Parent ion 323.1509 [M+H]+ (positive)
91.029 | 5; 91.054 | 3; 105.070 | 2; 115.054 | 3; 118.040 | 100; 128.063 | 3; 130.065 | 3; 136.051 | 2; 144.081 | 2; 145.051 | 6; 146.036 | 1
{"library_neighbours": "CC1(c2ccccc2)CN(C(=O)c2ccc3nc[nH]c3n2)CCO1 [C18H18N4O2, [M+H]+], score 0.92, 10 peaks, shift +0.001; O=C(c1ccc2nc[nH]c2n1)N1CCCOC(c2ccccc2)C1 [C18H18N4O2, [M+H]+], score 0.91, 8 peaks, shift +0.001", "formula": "C18H18N4O2", "fragments": "145.051 C7H5N4+; 128.063 C10H8+; 118.040 C6H4N3+; 115.054 C9H7+; 91.054 C7H7+", "diagnostic_ions": "91.054 = benzyl/tropylium", "groups": "amide; benzene ring; pyridine; morpholine; imidazole", "smiles": "Cc1ccccc1C1CN(C(=O)c2ccc3nc[nH]c3n2)CCO1", "instrument": "Bruker timsTOF Pro 2", "collision_energy": "60 eV", "ccs": "179.5"}
